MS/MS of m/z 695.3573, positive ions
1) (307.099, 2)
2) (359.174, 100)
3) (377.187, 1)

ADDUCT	[2M+Na]+
FORMULA	C21H24N2O2
FRAGMENTS	359.174 C21H24N2NaO2+
INSTRUMENT	Bruker timsTOF Pro 2
COLLISION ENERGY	40 eV
CCS	254.7
